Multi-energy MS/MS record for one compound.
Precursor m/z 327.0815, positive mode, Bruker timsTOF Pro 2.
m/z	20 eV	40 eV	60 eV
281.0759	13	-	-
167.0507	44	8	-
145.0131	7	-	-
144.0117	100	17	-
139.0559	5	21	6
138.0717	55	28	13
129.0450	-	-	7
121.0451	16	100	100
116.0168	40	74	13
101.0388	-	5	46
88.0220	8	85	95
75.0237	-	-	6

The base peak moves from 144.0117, C5H6NO2S+, at the lowest energy to 121.0451, C8H6F+, at the highest.
Question: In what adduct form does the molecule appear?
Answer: [M+H]+
Question: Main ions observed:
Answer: 281.0759 C13H14FN2O2S+, 167.0507 C9H8FO2+, 144.0117 C5H6NO2S+, 139.0559 C8H8FO+, 138.0717 C8H9FN+, 121.0451 C8H6F+, 116.0168 C4H6NOS+, 101.0388 C8H5+
Question: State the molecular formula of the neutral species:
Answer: C14H15FN2O4S
Question: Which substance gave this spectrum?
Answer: 2-(4-fluorophenyl)-2-[2-(4-oxo-1,3-thiazolidin-3-yl)acetamido]propanoic acid
Question: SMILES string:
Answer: c1cc(F)ccc1C(C)(NC(=O)CN1CSCC1=O)C(=O)O
